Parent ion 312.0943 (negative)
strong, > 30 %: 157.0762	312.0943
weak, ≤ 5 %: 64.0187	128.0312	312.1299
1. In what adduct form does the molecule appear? [M-H]-
2. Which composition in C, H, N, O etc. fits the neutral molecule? C17H13F2N3O
3. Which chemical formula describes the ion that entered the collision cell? C17H12F2N3O-
4. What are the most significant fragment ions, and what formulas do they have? 157.0762 C10H9N2-; 64.0187 C4H2N-
5. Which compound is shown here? N-(3,5-difluorophenyl)-5-methyl-1-phenyl-1H-pyrazole-4-carboxamide
6. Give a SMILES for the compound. Cc1c(C(=O)Nc2cc(F)cc(F)c2)cnn1-c1ccccc1
7. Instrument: Orbitrap ID-X
8. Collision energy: 20% (normalized)
